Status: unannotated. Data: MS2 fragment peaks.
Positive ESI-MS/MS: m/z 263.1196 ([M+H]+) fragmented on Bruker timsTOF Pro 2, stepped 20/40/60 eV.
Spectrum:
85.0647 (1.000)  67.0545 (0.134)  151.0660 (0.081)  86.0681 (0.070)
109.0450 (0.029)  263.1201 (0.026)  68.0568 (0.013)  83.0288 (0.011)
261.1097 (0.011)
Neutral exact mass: 262.1118
Q: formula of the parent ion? C14H16FN2O2+
Can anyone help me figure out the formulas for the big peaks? 151.0660 C8H8FN2+; 85.0647 C5H9O+; 67.0545 C5H7+
State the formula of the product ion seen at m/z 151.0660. C8H8FN2+
For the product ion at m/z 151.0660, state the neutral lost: C6H8O2
Is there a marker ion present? 109.0450 = fluorobenzyl
Which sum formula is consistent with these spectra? C14H15FN2O2
How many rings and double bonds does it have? 8
What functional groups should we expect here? benzene ring, aryl fluoride
Compound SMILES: C1(c2nc(-c3ccc(C)c(F)c3)no2)CCCCO1
